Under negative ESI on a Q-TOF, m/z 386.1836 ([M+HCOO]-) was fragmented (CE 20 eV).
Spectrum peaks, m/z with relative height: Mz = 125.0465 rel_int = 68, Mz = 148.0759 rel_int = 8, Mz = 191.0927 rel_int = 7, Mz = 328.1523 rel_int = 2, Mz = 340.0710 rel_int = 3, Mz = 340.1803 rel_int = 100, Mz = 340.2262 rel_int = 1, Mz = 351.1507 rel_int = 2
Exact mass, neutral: 341.1852
Formulas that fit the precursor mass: C18H23N5O2 (+0.7 ppm), C15H27ClF3N3 (+2.5 ppm), C12H25F2N5O4 (-6.0 ppm); 31 CHNOPSFCl formulas within 10 ppm
Elemental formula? C18H23N5O2
Note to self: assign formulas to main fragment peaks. 340.1803 C18H22N5O2-; 148.0759 C9H10NO-; 125.0465 C4H5N4O-
Top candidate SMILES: Cc1cccc(C)c1C(=O)N1CCC(n2cnc(C(N)=O)c2N)CC1
